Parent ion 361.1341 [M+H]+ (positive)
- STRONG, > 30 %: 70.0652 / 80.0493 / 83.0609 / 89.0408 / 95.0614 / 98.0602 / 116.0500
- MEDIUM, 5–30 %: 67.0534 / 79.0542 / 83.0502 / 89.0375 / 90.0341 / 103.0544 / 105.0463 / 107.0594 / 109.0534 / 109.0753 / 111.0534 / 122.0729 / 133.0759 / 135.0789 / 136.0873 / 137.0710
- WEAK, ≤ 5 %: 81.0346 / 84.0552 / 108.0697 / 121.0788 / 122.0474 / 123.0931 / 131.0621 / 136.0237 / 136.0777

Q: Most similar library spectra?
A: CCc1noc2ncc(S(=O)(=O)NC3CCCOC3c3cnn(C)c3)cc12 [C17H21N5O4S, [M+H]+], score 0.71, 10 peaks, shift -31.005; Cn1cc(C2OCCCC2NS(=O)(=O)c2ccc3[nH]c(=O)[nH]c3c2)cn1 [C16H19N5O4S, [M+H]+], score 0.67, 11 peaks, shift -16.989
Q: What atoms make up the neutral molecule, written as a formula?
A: C17H20N4O3S
Q: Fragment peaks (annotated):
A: 137.0710 C7H9N2O+, 116.0500 C8H6N+, 98.0602 C5H8NO+, 95.0614 C5H7N2+, 89.0375 C7H5+, 83.0609 C4H7N2+, 80.0493 C5H6N+, 70.0652 C4H8N+
Q: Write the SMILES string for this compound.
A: Cc1ccc(C#N)cc1S(=O)(=O)NC1CCCOC1c1cnn(C)c1
Q: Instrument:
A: Bruker timsTOF Pro 2
Q: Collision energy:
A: 60 eV
Q: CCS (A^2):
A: 183.1
